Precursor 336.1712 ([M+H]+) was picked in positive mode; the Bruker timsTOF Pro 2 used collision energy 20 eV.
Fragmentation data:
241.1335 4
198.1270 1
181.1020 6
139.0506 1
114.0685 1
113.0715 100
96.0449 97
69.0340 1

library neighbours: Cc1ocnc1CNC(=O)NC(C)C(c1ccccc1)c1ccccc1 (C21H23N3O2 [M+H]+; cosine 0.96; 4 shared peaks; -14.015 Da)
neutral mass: 335.1634
candidate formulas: C20H21N3O2 (+1.6 ppm), C16H27ClFNO3 (-7.2 ppm), C17H25N3O2S (-8.4 ppm), C16H17N9 (+9.6 ppm); 36 CHNOPSFCl formulas within 10 ppm
formula: C20H21N3O2
groups: urea; benzene ring
smiles: Cc1ocnc1CNC(=O)NCC(c1ccccc1)c1ccccc1
